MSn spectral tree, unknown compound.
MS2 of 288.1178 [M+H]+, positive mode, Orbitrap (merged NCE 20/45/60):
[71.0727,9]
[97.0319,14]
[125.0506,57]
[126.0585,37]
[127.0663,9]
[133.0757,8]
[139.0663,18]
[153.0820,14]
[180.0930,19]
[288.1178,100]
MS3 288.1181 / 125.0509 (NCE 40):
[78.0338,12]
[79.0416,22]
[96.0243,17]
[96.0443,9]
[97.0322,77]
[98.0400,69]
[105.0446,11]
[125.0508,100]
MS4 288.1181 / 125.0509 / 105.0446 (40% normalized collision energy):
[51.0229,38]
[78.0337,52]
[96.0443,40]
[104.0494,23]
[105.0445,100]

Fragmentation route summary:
C12H19FN3O2S+, minus C6H13NO2S gives C6H6FN2+, minus FH gives C6H5N2+
FORMULA	C12H18FN3O2S
SMILES	CCS(=O)(=O)N1CCN(c2ccncc2F)C(C)C1
